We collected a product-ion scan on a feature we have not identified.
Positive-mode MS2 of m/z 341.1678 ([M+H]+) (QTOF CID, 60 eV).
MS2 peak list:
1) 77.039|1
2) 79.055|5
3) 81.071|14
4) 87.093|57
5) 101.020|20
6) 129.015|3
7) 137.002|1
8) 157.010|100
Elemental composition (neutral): C17H22F2N2O3
Any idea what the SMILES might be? CC(C)CCC(=O)N1CCN(C(=O)c2c(O)cc(F)cc2F)CC1
